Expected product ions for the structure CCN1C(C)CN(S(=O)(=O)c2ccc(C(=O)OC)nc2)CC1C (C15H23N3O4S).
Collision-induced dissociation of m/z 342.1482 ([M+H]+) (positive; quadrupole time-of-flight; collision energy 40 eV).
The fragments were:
strong (>30%): 98.097 100.113 127.124
medium (5-30%): 72.082 86.097 141.139 342.148
weak (<5%): 85.077 99.093 136.040
Ion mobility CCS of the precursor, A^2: 183.4
